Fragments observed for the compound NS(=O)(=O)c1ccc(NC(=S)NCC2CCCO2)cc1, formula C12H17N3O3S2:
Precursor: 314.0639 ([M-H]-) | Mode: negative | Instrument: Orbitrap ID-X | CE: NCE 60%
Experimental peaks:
INTENSE (> 30 %): m/z 131.049
MODERATE (5–30 %): m/z 77.966, 78.973, 171.024, 280.076
FAINT (≤ 5 %): m/z 92.051, 195.011
